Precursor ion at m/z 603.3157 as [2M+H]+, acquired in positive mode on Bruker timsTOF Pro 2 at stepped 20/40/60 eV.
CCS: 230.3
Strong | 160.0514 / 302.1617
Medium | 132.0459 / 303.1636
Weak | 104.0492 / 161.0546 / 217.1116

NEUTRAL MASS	301.1539
FORMULA	C15H19N5O2
SMILES	CCN1CCCN(C(=O)c2ccc3c(c2)nnn3C)CC1=O
